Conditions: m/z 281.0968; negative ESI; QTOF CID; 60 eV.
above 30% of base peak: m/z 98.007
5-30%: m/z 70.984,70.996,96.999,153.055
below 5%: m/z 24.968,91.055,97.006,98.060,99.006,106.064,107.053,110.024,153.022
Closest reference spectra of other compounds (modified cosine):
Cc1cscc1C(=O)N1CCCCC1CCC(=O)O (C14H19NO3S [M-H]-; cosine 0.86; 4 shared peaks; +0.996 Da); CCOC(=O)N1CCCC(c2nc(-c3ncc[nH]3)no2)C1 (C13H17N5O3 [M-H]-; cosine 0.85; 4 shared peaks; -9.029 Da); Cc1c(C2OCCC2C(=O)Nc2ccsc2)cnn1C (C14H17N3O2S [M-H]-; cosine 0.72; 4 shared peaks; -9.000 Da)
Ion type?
[M-H]-
exact_mass_neutral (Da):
282.1038
Formula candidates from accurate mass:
C13H15F5O (-0.8 ppm), C13H18N2O3S (+0.9 ppm), C11H20F2N2S2 (+1.7 ppm), C13H16ClFN4 (-2.4 ppm), C11H17F3N2OS (+9.6 ppm); 32 CHNOPSFCl formulas within 10 ppm
Elemental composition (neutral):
C13H18N2O3S
double_bond_equivalents:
6
Assigned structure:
N(CCc1nccs1)C(=O)C1CCC(C(=O)O)CC1
Structure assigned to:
(1r,4r)-4-{[2-(1,3-thiazol-2-yl)ethyl]carbamoyl}cyclohexane-1-carboxylic acid
